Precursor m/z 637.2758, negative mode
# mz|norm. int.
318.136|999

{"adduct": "[2M-H]-", "neutral_mass": "319.1420", "formula": "C17H21NO5", "fragments": "318.136 C17H20NO5-", "instrument": "Bruker timsTOF Pro 2", "collision_energy": "20 eV", "ccs": "243.0"}
